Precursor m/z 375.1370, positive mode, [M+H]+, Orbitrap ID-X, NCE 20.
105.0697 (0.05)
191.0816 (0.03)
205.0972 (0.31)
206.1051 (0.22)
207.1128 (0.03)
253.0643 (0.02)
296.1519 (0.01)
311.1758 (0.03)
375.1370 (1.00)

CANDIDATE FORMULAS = C22H19ClN4 (-0.3 ppm), C19H22N2O4S (-0.8 ppm), C16H20F2N2O6 (+2.1 ppm), C20H23FN2S2 (+2.8 ppm), C10H21F2N6O5P (+4.8 ppm); 57 CHNOPSFCl formulas within 5 ppm
FORMULA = C19H22N2O4S
SMILES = COc1ccc(NS(=O)(=O)CCc2ccccc2)cc1N1CCCC1=O
